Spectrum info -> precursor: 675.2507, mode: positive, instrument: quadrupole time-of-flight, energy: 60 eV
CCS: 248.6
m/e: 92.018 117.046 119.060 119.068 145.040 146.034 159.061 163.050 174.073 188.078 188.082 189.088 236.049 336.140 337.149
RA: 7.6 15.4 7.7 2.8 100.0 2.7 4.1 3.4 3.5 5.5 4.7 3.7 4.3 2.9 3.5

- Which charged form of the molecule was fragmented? [2M+H]+
- What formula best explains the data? C14H19N5O3S
- Note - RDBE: 8
- Resolved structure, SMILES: CC(C)(C)S(=O)(=O)CCNC(=O)c1cccc(-n2cnnn2)c1
